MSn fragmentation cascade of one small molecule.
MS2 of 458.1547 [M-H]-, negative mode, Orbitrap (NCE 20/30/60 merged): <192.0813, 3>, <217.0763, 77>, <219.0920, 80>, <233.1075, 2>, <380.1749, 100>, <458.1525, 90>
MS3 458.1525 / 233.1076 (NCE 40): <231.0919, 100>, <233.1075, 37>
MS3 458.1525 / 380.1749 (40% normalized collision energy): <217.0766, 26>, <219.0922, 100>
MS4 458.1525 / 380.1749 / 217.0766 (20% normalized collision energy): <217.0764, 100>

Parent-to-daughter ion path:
C26H24N3O3S-, minus CH2O2S gives C25H22N3O-, minus C10H13NO gives C15H9N2-
- What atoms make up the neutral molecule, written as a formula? C26H25N3O3S
- Predicted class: Quinolines and derivatives / Phenylquinolines
- Which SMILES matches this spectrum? c1cccc(-c2nc3ccccc3c(C(=O)NC(CC)c3ccccc3)c2NS(C)(=O)=O)c1
- Name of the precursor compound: Pavinetant
